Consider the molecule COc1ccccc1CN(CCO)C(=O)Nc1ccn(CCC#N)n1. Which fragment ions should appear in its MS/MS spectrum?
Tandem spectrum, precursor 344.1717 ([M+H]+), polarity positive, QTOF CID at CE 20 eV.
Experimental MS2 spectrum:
high (30-100%):
121.065 [C8H9O+] 257.140 [C14H17N4O+]
mid (5-30%):
91.054 [C7H7+] 344.171 [C17H22N5O3+]
low (0-5%):
93.070 [C7H9+] 149.082 [C7H9N4+] 283.120 [C15H15N4O2+]
